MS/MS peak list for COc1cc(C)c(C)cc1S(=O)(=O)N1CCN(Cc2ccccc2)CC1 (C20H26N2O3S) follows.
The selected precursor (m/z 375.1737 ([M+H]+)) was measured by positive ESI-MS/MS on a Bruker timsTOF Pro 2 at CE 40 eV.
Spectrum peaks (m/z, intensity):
91.0544	999	C7H7+
134.0970	594	C9H12N+
83.0604	106	C4H7N2+
175.1236	88	C11H15N2+
120.0813	73	C8H10N+
105.0699	56	C8H9+
104.0621	48	C8H8+
183.0476	45	C9H11O2S+
132.0816	37	C9H10N+
146.0969	29	C10H12N+
153.0368	27	C8H9OS+
226.1356	26
